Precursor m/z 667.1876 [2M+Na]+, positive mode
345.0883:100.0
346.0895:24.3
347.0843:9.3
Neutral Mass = 322.0987
Formula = C15H18N2O4S
Fragments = 345.0883 C15H18N2NaO4S+
Instrument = Bruker timsTOF Pro 2
Collision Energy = 20/40/60 eV combined
Ccs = 257.8
